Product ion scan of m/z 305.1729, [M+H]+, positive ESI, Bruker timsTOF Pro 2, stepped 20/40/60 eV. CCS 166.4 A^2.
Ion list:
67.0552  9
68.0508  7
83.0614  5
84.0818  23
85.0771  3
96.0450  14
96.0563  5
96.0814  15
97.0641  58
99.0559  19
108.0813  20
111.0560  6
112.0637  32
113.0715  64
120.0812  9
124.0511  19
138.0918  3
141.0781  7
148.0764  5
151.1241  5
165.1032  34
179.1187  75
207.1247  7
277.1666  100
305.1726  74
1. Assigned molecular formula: C14H20N6O2
2. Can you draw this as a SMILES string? Cn1cc(OC2CCCC2NC(=O)Cc2cnnn2C)cn1
